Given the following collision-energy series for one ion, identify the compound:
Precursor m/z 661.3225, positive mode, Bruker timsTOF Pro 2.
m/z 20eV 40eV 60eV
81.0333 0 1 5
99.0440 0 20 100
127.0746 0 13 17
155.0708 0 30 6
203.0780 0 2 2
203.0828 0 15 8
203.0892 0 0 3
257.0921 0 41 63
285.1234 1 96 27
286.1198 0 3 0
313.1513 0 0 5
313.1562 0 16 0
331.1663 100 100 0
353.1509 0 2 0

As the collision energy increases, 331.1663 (C18H23N2O4+) gives way to 99.0440 (C5H7O2+) as the dominant ion.
adduct	[2M+H]+
formula	C18H22N2O4
smiles	CCOC(=O)C1(C(=O)Nc2cccc(N3CCCC3=O)c2)CCC1
name	ethyl 1-{[3-(2-oxopyrrolidin-1-yl)phenyl]carbamoyl}cyclobutane-1-carboxylate
